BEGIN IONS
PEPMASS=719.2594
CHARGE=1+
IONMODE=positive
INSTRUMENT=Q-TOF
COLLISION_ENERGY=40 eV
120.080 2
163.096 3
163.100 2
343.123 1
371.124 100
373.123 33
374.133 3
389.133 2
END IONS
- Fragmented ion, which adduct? [2M+Na]+
- Which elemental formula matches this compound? C17H21ClN4O2
- Annotate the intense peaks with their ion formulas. 371.124 C17H21ClN4NaO2+
- 2D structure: COc1cc(-c2cn(CC(=O)NC3CCCCC3)nn2)ccc1Cl
